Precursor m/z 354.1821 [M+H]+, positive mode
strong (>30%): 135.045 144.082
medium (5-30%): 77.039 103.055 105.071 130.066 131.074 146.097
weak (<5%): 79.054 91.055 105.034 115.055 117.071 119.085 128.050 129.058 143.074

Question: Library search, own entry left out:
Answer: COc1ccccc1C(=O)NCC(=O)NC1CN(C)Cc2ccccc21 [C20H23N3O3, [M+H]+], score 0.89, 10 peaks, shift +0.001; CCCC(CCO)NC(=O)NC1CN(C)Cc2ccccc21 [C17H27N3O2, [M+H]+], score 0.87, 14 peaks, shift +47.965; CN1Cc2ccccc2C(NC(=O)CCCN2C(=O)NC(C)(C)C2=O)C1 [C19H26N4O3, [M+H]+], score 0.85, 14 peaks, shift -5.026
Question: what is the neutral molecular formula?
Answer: C20H23N3O3
Question: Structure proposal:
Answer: CN1Cc2ccccc2C(NC(=O)N(C)Cc2ccc3c(c2)OCO3)C1
Question: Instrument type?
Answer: Bruker timsTOF Pro 2
Question: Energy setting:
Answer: 60 eV
Question: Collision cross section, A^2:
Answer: 180.3
